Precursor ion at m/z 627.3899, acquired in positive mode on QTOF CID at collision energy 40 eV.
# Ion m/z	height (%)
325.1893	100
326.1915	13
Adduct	[2M+Na]+
Formula	C18H26N2O2
Fragments	325.1893 C18H26N2NaO2+
